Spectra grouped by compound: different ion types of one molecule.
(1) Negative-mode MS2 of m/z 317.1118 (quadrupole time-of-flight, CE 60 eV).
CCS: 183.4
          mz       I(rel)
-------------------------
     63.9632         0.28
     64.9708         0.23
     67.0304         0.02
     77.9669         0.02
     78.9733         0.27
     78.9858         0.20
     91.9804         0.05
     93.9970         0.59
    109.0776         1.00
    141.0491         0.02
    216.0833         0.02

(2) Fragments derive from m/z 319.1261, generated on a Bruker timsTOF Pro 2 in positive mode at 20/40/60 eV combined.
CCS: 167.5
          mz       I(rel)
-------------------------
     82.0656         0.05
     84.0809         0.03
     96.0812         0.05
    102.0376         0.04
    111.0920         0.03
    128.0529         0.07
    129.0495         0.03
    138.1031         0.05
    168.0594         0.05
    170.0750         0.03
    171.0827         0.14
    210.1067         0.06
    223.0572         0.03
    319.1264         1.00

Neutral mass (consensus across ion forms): 318.1191 from 317.1118 as [M-H]-; 318.1188 from 319.1261 as [M+H]+
FORMULA	C12H22N4O2S2
FRAGMENTS	from the [M+H]+ precursor, 210.1067 C10H16N3S+, 168.0594 C7H10N3S+, 128.0529 C6H10NS+, 96.0812 C6H10N+, 82.0656 C5H8N+
SMILES	CC(C)c1nsc(N2CCCC(CNS(C)(=O)=O)C2)n1
